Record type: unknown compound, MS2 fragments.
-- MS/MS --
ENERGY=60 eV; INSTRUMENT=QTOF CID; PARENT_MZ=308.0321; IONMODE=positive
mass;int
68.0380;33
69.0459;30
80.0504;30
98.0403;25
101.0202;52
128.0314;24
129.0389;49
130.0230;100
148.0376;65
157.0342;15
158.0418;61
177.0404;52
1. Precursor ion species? [M+H]+
2. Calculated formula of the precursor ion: C10H9F3N3O3S+
3. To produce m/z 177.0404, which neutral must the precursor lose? C3H3N2O2S
4. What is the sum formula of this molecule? C10H8F3N3O3S
5. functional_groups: phenol, aniline nitrogen, sulfonamide, benzene ring, pyrazole, trifluoromethyl
6. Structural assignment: O=S(=O)(Nc1cc(C(F)(F)F)ccc1O)c1cn[nH]c1
